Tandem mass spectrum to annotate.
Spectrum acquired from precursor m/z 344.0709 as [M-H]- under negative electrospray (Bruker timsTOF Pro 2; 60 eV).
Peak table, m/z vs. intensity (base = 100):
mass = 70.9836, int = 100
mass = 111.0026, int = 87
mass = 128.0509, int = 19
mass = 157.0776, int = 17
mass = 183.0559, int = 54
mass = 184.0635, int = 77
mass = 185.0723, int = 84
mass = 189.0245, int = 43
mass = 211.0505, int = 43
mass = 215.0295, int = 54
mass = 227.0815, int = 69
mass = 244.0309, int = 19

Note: [M-H]- assumed; M = 344.0709 + 1.0073 = 345.0782 Da.
Got 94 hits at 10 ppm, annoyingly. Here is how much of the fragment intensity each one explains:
C14H17F2N3OS2 +0.2 ppm, 100%
C16H15N3O4S -0.4 ppm, 97%
C10H16N7O3PS +2.6 ppm, 100%
C13H16FN3O5S -3.7 ppm, 100%
Tie-break: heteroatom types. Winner C16H15N3O4S (-0.4 ppm, RDBE 11); runner-up C14H17F2N3OS2 needs more element kinds.
Consistent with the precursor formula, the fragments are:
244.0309 C12H8N2O2S-, loss of C4H6NO2
215.0295 C11H7N2OS-, loss of C5H7NO3
185.0723 C11H9N2O-, loss of C5H5NO3S
183.0559 C11H7N2O-, loss of C5H7NO3S
111.0026 C4H3N2S-, loss of C12H11NO4
Likely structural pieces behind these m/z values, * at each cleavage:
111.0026 *NCc1nc(*)cs1
What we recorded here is 2-{[(1-methyl-2-oxo-1,2,3,4-tetrahydroquinolin-6-yl)formamido]methyl}-1,3-thiazole-4-carboxylic acid, with formula C16H15N3O4S and SMILES CN1C(=O)CCc2cc(C(=O)NCc3nc(C(=O)O)cs3)ccc21.
